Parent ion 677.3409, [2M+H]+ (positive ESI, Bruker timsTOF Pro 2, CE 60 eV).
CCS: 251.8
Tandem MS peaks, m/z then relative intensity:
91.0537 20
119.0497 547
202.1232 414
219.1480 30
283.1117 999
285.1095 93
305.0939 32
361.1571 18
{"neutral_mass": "338.1664", "formula": "C17H26N2O3S", "smiles": "CC(C)(C)NS(=O)(=O)Cc1cccc(C(=O)N2CCCCC2)c1"}
